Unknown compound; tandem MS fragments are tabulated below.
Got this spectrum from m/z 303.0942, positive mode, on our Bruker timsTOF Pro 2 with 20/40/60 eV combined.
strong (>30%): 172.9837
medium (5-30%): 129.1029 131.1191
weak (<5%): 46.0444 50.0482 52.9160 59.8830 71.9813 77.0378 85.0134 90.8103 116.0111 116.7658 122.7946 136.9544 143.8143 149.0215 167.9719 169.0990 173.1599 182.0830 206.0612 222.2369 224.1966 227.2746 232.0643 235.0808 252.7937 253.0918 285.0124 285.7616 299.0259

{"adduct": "[M+H]+", "formula": "C11H18N4O2S2", "rdbe": "5", "groups": "amide, thioether", "smiles": "CCCNC(=O)CN(C)C(=O)CSc1nnc(C)s1"}
